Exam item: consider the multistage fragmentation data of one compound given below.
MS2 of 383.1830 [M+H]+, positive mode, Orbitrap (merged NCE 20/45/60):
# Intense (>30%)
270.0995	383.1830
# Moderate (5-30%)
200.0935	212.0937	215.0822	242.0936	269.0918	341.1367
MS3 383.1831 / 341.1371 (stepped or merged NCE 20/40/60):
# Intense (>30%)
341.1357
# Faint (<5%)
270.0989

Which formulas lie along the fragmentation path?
C19H23N6O3+, minus C3H6 gives C16H17N6O3+
Q: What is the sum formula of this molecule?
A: C19H22N6O3
Q: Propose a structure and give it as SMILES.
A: CC(Oc1ccc2c(c1)OCCn1cc(-c3ncnn3C(C)C)nc1-2)C(N)=O
